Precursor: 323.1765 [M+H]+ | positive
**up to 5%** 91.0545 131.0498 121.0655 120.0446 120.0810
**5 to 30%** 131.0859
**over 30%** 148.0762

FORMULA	C20H22N2O2
GROUPS	amide, secondary amine, benzene ring
SMILES	C(c1ccccc1)C1CN(C(=O)C2NCCOc3ccccc32)C1
NAME	5-(3-benzylazetidine-1-carbonyl)-2,3,4,5-tetrahydro-1,4-benzoxazepine
INSTRUMENT	Bruker timsTOF Pro 2
COLLISION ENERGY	40 eV
CCS	174.5
